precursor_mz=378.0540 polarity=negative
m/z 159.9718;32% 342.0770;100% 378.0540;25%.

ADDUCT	[M+Cl]-
CANDIDATE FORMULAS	C19H15F2NOS (+1.0 ppm), C14H19ClN3O3P (-1.9 ppm), C15H19Cl2N3O2 (-2.4 ppm), C18H14FNO5 (-2.9 ppm), C8H19Cl2N9S (-4.4 ppm); 46 CHNOPSFCl formulas within 5 ppm
FORMULA	C15H19Cl2N3O2
FRAGMENTS	342.0770 C15H18Cl2N3O2-
SMILES	O=C(Nc1ccc(Cl)c(Cl)c1)NC1CN(C2CCOCC2)C1
NAME	1-(3,4-Dichlorophenyl)-3-[1-(oxan-4-yl)azetidin-3-yl]urea
INSTRUMENT	Orbitrap ID-X
COLLISION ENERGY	20% (normalized)
